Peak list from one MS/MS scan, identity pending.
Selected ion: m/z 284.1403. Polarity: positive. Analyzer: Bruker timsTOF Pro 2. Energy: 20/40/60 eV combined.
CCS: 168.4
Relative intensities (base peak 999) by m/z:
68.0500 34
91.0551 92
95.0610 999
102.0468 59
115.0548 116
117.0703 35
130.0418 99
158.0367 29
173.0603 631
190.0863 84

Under [M+H]+, neutral M equals 284.1403 - 1.0073 = 283.1330 Da.
Formula: C16H17N3O2, +3.3 ppm, RDBE 10 (one of 20 candidates at 10 ppm).
Interpretation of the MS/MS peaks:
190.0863 C11H12NO2+, loss of C5H6N2
173.0603 C11H9O2+, loss of C5H9N3
117.0703 C9H9+, loss of C7H9N3O2
115.0548 C9H7+, loss of C7H11N3O2
102.0468 C8H6+, loss of C8H12N3O2
95.0610 C5H7N2+, loss of C11H11NO2
91.0551 C7H7+, loss of C9H11N3O2; benzyl/tropylium
Q: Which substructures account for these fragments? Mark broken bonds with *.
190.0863 *NC(=O)c1coc2ccc(CC)cc12
173.0603 *C(=O)c1coc2ccc(CC)cc12
95.0610 *C(C)c1cc[nH]n1
Spectrum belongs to 5-ethyl-N-[1-(1H-pyrazol-3-yl)ethyl]-1-benzofuran-3-carboxamide (C16H17N3O2); structure given as CCc1ccc2occ(C(=O)NC(C)c3cc[nH]n3)c2c1.
